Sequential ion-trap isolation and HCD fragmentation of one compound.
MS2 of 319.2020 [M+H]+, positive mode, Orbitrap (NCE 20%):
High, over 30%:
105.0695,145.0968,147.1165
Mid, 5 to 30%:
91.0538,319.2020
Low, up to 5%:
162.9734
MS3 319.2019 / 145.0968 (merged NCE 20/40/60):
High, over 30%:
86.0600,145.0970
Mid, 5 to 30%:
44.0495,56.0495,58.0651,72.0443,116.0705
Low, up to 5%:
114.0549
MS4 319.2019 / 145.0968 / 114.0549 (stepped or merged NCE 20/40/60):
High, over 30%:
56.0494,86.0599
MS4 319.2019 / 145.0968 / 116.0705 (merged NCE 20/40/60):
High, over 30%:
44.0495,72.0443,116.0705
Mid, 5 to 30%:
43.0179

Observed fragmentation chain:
C18H27N2O3+, minus C12H14O gives C6H13N2O2+, minus CH5N gives C5H8NO2+
C18H27N2O3+, minus C12H14O gives C6H13N2O2+, minus CH3N gives C5H10NO2+
Question: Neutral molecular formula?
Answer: C18H26N2O3
Question: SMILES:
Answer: CNC(=O)C1CN(C(=O)C(Cc2ccccc2)C(C)C)CCO1
